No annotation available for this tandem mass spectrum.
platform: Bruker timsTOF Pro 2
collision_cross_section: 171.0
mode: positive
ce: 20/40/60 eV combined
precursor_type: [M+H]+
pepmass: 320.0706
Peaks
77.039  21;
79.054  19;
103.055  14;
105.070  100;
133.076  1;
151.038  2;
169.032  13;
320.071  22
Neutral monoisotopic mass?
319.0627
Interpreted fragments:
169.032 C8H9O2S+; 105.070 C8H9+; 103.055 C8H7+; 77.039 C6H5+
Formula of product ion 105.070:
C8H9+
List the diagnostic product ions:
77.039 = phenyl
Predicted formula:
C14H13N3O4S
Calculate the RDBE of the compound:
10
Which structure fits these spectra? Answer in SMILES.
Cc1ccc(C)c(S(=O)(=O)Nc2nnc(-c3ccco3)o2)c1
